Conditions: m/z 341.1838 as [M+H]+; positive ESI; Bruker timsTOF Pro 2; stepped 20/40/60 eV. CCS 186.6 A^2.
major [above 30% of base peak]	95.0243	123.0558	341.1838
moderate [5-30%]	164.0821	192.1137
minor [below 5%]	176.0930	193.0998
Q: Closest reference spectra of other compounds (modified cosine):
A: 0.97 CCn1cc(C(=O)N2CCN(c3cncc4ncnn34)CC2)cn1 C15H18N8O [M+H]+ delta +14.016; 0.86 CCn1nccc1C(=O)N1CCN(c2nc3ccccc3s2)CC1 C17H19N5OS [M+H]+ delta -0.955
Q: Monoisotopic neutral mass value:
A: 340.1760
Q: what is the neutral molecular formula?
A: C16H20N8O
Q: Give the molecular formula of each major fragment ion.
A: 192.1137 C10H14N3O+; 123.0558 C6H7N2O+; 95.0243 C4H3N2O+
Q: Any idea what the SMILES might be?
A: CCn1cc(C(=O)N2CCN(c3cncc4nc(C)nn34)CC2)cn1
Q: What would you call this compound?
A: 1-(1-ethyl-1H-pyrazole-4-carbonyl)-4-{2-methyl-[1,2,4]triazolo[1,5-a]pyrazin-5-yl}piperazine
